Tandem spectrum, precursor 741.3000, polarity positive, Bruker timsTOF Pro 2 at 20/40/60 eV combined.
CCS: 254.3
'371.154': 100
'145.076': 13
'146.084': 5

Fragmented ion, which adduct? [2M+H]+
Proposed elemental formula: C19H22N4O2S
What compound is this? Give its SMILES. Cc1ccc2ncc(CN3CCc4ccc(S(=O)(=O)N(C)C)cc43)n2c1
